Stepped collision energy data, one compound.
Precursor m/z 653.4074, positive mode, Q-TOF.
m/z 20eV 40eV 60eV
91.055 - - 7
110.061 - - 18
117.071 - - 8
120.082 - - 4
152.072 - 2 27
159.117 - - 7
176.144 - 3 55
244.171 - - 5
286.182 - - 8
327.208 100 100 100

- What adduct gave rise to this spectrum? [2M+H]+
- Major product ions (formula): 327.208 C20H27N2O2+; 176.144 C12H18N+; 152.072 C8H10NO2+; 110.061 C6H8NO+
- what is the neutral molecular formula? C20H26N2O2
- Putative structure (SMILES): Cc1noc(C)c1CCC(=O)N1CC(c2ccccc2)(C(C)C)C1
- Which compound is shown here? 3-(3,5-dimethyl-1,2-oxazol-4-yl)-1-[3-phenyl-3-(propan-2-yl)azetidin-1-yl]propan-1-one
